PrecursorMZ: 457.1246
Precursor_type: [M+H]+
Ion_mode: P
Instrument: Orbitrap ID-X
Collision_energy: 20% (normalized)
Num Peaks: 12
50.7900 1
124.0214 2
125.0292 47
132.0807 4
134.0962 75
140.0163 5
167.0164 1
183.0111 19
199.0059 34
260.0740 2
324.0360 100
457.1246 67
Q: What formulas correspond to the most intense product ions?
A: 324.0360 C14H14NO4S2+; 134.0962 C9H12N+; 125.0292 C6H7NS+
Q: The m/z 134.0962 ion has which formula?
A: C9H12N+
Q: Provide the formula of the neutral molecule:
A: C23H24N2O4S2
Q: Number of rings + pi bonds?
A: 13
Q: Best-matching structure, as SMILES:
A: c1sccc1C(CNS(=O)(=O)c1ccc2c(c1)OCCO2)N1CCc2ccccc2C1
